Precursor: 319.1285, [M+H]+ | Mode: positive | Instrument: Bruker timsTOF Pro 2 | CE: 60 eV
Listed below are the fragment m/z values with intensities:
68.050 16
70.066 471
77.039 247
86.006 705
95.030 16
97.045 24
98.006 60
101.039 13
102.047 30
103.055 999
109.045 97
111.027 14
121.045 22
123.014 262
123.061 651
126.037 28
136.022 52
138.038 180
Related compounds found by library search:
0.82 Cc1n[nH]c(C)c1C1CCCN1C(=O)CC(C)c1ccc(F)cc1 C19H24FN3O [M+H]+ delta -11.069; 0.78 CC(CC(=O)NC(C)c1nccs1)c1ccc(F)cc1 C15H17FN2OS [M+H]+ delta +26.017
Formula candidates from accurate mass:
C17H19FN2OS (+3.2 ppm), C19H17F3O (-6.1 ppm), C14H23FN2OS2 (-7.4 ppm); 56 CHNOPSFCl formulas within 10 ppm
Best-fit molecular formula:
C17H19FN2OS
For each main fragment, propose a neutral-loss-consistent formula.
123.061 C8H8F+; 123.014 C6H5NS+; 103.055 C8H7+; 86.006 C3H4NS+; 70.066 C4H8N+
Substructure-indicative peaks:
109.045 = fluorobenzyl; 70.066 = pyrrolinium (proline/pyrrolidine immonium)
How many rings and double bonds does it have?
9
What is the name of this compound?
3-(4-fluorophenyl)-1-[2-(1,3-thiazol-2-yl)pyrrolidin-1-yl]butan-1-one
Structure, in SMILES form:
CC(CC(=O)N1CCCC1c1nccs1)c1ccc(F)cc1
